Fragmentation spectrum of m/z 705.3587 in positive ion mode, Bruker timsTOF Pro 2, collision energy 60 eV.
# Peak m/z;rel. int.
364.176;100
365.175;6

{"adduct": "[2M+Na]+", "formula": "C18H23N5O2", "rdbe": "10", "name": "6,8-dimethyl-4-[5-methyl-1-(pyrrolidin-3-yl)-1H-1,2,3-triazole-4-carbonyl]-3,4-dihydro-2H-1,4-benzoxazine", "smiles": "Cc1cc(C)c2c(c1)N(C(=O)c1nnn(C3CCNC3)c1C)CCO2"}
